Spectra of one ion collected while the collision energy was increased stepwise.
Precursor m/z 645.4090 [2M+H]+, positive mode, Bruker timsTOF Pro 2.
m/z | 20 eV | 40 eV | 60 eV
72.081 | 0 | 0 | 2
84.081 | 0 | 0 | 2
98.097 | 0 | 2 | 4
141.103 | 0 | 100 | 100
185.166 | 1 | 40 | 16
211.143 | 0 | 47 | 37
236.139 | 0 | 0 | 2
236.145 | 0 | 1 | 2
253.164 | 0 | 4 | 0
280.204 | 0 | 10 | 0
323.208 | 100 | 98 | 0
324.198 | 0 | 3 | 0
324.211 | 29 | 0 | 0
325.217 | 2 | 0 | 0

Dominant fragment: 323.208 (C16H27N4O3+) at low energy, 141.103 (C7H13N2O+) at high energy.
- Exercise: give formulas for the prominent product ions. 323.208 C16H27N4O3+; 211.143 C11H19N2O2+; 185.166 C10H21N2O+; 141.103 C7H13N2O+
- Top-ranked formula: C16H26N4O3
- Canonical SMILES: O=C(NCC1CCCN(C(=O)Nc2c(C)noc2C)C1)C(C)C
